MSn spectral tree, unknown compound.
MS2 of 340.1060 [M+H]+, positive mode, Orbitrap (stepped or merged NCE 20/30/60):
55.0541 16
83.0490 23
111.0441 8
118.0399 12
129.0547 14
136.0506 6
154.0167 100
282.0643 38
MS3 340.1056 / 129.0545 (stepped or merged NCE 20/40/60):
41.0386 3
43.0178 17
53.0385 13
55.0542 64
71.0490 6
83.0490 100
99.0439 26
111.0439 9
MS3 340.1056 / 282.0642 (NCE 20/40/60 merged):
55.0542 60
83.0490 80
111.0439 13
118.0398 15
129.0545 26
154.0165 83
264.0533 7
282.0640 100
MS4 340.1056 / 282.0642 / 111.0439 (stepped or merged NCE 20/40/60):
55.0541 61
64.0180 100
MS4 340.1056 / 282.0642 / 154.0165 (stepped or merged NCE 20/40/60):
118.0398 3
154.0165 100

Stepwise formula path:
C15H19ClN3O4+, minus C9H10ClN3O gives C6H9O3+
C15H19ClN3O4+, minus C3H6O gives C12H13ClN3O3+, minus C6H6ClN3O gives C6H7O2+
C15H19ClN3O4+, minus C3H6O gives C12H13ClN3O3+, minus C6H8O3 gives C6H5ClN3+
Which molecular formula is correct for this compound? C15H18ClN3O4
Connectivity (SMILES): C1(n2ccc3c(Cl)ncnc32)OC(CO)C2(C)OC(C)(C)OC12
